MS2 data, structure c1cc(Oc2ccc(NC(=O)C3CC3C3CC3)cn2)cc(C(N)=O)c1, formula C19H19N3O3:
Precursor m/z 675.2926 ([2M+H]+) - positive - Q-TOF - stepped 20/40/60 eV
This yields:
Peak m/z: 253.0610,293.1295,321.1240,338.1507
Height: 2,3,53,100
annotation: C14H9N2O3+,C18H17N2O2+,C19H17N2O3+,C19H20N3O3+
